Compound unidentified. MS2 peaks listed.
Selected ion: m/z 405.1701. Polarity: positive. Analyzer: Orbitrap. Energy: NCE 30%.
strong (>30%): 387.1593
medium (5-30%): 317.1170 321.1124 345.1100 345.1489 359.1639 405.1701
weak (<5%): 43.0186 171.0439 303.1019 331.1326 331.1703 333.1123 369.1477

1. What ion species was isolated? [M+H]+
2. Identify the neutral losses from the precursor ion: H2O (water) to 387.1593, C4H8O2 (C4H8O2) to 317.1170
3. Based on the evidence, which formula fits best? C25H24O5
4. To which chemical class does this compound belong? Neoflavonoids / Prenylated neoflavonoids
5. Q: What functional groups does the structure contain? ketone; phenol; benzene ring
6. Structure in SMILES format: CCC(C)C(=O)c1c2c(c3oc(=O)cc(-c4ccccc4)c3c1O)C=CC(C)(C)O2
7. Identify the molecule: MAB5
8. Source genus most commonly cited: Mammea
